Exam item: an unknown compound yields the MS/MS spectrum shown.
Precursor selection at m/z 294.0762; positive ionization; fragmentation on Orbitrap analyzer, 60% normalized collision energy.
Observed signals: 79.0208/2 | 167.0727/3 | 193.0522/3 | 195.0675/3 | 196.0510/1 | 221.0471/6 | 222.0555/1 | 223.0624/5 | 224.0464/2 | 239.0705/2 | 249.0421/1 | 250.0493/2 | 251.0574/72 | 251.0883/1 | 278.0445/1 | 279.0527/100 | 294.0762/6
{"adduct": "[M+H]+", "neutral_losses": "CH3 (a methyl radical) to 279.0527", "formula": "C17H11NO4", "class": "Alkaloids and derivatives > Aristolactams", "groups": "lactam; methoxy; benzene ring", "smiles": "COc1cccc2c1cc1c3c(cc4c(c32)OCO4)C(=O)N1", "name": "Aristololactam", "main_family": "Aristolochiaceae"}
